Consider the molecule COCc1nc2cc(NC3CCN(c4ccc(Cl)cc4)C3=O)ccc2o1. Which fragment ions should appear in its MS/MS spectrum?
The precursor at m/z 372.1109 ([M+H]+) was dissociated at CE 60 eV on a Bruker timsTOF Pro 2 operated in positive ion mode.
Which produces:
MAJOR (over 30%): 104.0500 [C7H6N+]	132.0455 [C8H6NO+]	140.0268 [C7H7ClN+]	185.0713 [C11H9N2O+] | MODERATE (5 to 30%): 77.0388 [C6H5+]	105.0565	111.0001 [C6H4Cl+]	117.0578 [C8H7N+]	118.0657 [C8H8N+]	130.0656 [C9H8N+]	138.0111 [C7H5ClN+]	146.0604 [C9H8NO+]	157.0766 [C10H9N2+]	159.0575	160.0638	172.0638	173.0713 [C10H9N2O+]	184.0642
CCS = 196.5
